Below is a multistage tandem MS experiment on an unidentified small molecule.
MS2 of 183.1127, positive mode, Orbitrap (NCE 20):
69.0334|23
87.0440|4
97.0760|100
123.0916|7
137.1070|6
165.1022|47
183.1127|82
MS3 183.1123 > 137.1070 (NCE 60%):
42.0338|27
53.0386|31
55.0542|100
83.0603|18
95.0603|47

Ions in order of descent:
C9H15N2O2+ -(CH2O2)-> C8H13N2+
- Which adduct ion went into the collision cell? [M+H]+
- Neutral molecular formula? C9H14N2O2
- What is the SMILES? Cc1cc(C)n(C(C)CC(=O)O)n1
